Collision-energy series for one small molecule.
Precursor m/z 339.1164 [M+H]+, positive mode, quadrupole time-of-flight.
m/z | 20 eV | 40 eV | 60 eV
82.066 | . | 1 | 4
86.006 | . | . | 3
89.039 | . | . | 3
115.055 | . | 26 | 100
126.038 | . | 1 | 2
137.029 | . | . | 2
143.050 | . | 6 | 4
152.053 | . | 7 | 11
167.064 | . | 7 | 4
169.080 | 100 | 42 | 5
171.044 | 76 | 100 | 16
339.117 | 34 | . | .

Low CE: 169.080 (C8H13N2S+) most intense. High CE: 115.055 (C9H7+) most intense.
FORMULA: C19H18N2O2S
SMILES: c1cccc2cc(O)c(C(=O)N3CCC(c4nccs4)CC3)cc12
